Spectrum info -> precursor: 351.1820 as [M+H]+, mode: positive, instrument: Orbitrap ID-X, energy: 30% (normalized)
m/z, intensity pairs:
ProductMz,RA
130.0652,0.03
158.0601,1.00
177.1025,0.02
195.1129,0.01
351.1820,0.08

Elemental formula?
C20H22N4O2
Assign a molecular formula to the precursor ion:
C20H23N4O2+
Any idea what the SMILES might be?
Cc1cc2ccc(C(=O)NCc3cccc(N4CCOCC4)n3)cn2c1
